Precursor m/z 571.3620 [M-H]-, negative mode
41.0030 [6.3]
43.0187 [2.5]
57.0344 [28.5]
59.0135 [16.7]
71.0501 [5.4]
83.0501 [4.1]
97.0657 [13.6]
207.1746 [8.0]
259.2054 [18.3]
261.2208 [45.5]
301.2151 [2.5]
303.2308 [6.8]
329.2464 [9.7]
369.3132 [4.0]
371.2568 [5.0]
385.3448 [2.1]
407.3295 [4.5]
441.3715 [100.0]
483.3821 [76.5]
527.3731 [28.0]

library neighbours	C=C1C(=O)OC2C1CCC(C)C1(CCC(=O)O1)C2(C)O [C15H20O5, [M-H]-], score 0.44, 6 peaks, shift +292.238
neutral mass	572.3713
candidate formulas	C20H46F6N10O2 (-2.9 ppm), C22H53ClN10O3S (-3.2 ppm), C34H52O7 (-3.5 ppm), C30H48F4N4O2 (-3.6 ppm); 88 CHNOPSFCl formulas within 5 ppm
formula	C34H52O7
fragments	527.3731 C33H51O5-, 483.3821 C32H51O3-, 441.3715 C30H49O2-, 261.2208 C18H29O-, 259.2054 C18H27O-, 97.0657 C6H9O-, 59.0135 C2H3O2-, 57.0344 C3H5O-
smiles	C=C(CCC(C)C1CCC2(C)C3=C(CC(O)C12C)C1(C)CCC(OC(=O)CC(=O)O)C(C)(C)C1CC3)C(C)C(=O)O
instrument	Orbitrap ID-X, MSn scans merged into one pseudo-MS2
collision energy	stepped or merged NCE 20/30/40/60
